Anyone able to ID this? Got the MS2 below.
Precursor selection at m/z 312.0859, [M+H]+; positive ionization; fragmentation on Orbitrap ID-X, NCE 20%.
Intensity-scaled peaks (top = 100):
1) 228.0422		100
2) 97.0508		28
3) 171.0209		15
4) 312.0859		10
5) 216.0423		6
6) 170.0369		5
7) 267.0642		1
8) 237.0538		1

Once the [M+H]+ adduct is accounted for, M = 312.0859 - 1.0073 = 311.0786 Da.
5 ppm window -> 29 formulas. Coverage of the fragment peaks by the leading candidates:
C12H14ClN5O3 +0.3 ppm, 100%
C11H14N5O4P +0.9 ppm, 100%
C7H15Cl2N9O +3.1 ppm, 100%
C8H12F3N7OS +3.2 ppm, 96%
C10H13N7O3S -4.6 ppm, 98%
Coverage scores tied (C12H14ClN5O3, C11H14N5O4P); formula set to C12H14ClN5O3 (+0.3 ppm, RDBE 8).
Explained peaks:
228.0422 C10H11ClNO3+, loss of C2H4N4
216.0423 C9H11ClNO3+, loss of C3H4N4
171.0209 C8H8ClO2+, loss of C4H7N5O
170.0369 C8H9ClNO+, loss of C4H6N4O2
97.0508 C3H5N4+, loss of C9H10ClNO3
Cleavage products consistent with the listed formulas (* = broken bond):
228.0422 *Cc1cc(Cl)c(OCC(N)=O)c(OC)c1
216.0423 *c1cc(Cl)c(OCC(N)=O)c(OC)c1
170.0369 *NCc1cc(Cl)c(*)c(OC)c1
97.0508 *CNc1ncn[nH]1
Matched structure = 2-{2-chloro-6-methoxy-4-[(1H-1,2,4-triazol-3-ylamino)methyl]phenoxy}acetamide, C12H14ClN5O3, c1(NCc2cc(Cl)c(OCC(N)=O)c(OC)c2)ncn[nH]1
